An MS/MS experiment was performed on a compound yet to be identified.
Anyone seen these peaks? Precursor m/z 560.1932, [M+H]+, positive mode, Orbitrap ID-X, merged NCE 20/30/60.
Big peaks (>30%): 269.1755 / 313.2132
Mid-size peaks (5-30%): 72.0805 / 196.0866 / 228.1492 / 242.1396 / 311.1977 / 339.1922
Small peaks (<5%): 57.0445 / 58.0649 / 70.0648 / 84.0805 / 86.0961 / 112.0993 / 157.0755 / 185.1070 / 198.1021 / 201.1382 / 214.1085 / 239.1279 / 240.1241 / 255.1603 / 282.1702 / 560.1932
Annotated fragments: 339.1922 C18H23N6O+; 313.2132 C17H25N6+; 311.1977 C17H23N6+; 242.1396 C13H16N5+; 214.1085 C11H12N5+; 196.0866 C12H10N3+; 84.0805 C5H10N+; 72.0805 C4H10N+
Propose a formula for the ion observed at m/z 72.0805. C4H10N+
Which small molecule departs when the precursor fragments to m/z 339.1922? C8H9Cl2NO2
Composition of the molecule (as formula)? C26H31Cl2N7O3
Double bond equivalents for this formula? 14
What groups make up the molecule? methoxy; tertiary amine; aniline nitrogen; urea; benzene ring; piperazine; pyrimidine
Name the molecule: Infigratinib
Structural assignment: CCN1CCN(c2ccc(Nc3cc(N(C)C(=O)Nc4c(Cl)c(OC)cc(OC)c4Cl)ncn3)cc2)CC1
